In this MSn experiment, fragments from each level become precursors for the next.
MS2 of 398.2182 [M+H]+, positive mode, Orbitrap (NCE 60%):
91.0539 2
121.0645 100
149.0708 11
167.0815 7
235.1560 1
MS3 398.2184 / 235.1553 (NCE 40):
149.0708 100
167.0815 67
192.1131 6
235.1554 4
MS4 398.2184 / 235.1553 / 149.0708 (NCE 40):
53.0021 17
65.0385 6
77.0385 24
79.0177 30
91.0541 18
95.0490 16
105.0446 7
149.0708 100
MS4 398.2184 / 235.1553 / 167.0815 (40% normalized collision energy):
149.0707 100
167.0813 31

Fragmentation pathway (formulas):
C21H28N5O3+, minus C9H9NO2 gives C12H19N4O+, minus C4H10N2 gives C8H9N2O+
Formula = C21H27N5O3
Smiles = C1CCc2cc(C(=O)N3CCN(C(=O)NCc4ccc(OC)cc4)CC3)nn2C1
